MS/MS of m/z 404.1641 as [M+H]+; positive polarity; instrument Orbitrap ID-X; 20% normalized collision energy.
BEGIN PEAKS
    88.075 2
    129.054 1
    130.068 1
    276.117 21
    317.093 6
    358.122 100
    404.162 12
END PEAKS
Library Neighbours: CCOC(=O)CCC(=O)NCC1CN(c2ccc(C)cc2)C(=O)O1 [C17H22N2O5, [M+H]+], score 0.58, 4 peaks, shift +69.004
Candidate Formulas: C20H25N3O4S (+0.6 ppm), C12H29N5O6S2 (+2.2 ppm), C14H26N7O3PS (+3.2 ppm), C21H26FN3S2 (+4.0 ppm), C13H28ClFN5O4P (+4.2 ppm); 61 CHNOPSFCl formulas within 5 ppm
Formula: C20H25N3O4S
Fragments: 358.122 C18H20N3O3S+, 276.117 C14H18N3OS+
Smiles: c1(OC)ccccc1-c1nnc(C2CCN(C(=O)CCC(=O)OCC)CC2)s1
